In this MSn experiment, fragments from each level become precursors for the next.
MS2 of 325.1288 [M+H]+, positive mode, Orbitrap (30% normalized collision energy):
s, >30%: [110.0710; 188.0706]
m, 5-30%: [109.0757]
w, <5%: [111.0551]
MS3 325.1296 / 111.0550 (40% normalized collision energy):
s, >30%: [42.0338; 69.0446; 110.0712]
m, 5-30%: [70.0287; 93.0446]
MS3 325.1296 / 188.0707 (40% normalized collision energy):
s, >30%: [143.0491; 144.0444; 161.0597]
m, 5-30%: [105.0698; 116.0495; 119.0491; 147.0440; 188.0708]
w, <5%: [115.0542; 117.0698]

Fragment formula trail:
C17H17N4O3+, minus C6H7N3O gives C11H10NO2+
{"formula": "C17H16N4O3", "smiles": "Cc1ccc2c(c1)C(=O)N(C(C)C(=O)Nc1ccnc(C)n1)C2=O"}
